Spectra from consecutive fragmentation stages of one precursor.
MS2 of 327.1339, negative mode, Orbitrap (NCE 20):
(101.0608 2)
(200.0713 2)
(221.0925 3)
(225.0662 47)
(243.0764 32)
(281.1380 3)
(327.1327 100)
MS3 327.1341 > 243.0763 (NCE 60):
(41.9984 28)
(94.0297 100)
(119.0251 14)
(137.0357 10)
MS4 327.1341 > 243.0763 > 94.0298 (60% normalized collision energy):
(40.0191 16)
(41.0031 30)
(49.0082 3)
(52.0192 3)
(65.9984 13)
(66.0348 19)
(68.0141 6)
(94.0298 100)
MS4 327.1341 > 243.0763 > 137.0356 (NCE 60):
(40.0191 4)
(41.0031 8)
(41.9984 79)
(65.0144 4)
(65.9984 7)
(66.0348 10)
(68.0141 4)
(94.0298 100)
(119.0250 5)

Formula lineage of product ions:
C18H19N2O4- -(C5H8O)-> C13H11N2O3- -(C7H6O)-> C6H5N2O2-
{"adduct": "[M-H]-", "formula": "C18H20N2O4", "class": "Pyridinecarboxylic acids and derivatives", "smiles": "CC(C)CC(=O)n1cc(C(N)=O)c(=O)cc1C(O)c1ccccc1"}
